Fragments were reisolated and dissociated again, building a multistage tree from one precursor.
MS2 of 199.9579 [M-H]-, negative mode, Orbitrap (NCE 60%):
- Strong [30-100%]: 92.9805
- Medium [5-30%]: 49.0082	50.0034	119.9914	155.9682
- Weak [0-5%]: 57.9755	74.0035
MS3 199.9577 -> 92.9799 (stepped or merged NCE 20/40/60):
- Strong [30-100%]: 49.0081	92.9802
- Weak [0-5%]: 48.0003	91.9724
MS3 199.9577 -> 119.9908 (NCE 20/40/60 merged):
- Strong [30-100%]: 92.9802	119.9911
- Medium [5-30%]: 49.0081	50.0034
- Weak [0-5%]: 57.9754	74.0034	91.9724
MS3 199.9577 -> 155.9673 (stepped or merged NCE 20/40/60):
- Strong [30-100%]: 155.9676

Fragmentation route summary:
C7H3ClNO2S- -(CHClO2)-> C6H2NS-
C7H3ClNO2S- -(CO2)-> C6H3ClNS-
Assigned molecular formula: C7H4ClNO2S. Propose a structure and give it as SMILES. O=C(O)c1cc2cc(Cl)sc2[nH]1.
